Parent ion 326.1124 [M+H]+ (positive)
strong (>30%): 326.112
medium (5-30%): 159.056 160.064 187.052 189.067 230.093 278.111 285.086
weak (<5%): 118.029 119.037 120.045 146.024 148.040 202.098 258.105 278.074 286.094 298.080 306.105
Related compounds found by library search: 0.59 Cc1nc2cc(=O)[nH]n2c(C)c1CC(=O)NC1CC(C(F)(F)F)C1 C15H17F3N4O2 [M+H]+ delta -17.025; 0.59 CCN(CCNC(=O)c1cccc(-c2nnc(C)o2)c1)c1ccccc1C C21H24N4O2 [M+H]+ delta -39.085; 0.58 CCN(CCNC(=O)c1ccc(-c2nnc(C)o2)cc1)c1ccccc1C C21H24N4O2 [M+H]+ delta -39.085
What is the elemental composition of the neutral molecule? C15H14F3N3O2
MS2 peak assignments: 230.093 C12H12N3O2+, 189.067 C10H9N2O2+, 187.052 C10H7N2O2+
What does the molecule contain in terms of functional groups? amide, benzene ring, pyrrolidine, pyrimidine, trifluoromethyl
Any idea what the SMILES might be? Cc1nc2cc(C(=O)N3CCCC3C(F)(F)F)ccc2c(=O)[nH]1
Instrument: Bruker timsTOF Pro 2
Collision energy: 40 eV
